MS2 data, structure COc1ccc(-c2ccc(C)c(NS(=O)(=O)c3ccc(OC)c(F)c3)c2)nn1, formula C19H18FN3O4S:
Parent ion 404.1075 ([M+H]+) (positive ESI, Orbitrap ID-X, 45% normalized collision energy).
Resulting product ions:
200.0813 (13) = C11H10N3O+; 214.0972 (6) = C12H12N3O+; 215.1049 (100).
